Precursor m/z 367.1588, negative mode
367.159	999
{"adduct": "[M+Cl]-", "neutral_mass": "332.1900", "formula": "C19H25FN2O2", "instrument": "Orbitrap ID-X", "collision_energy": "20% (normalized)"}
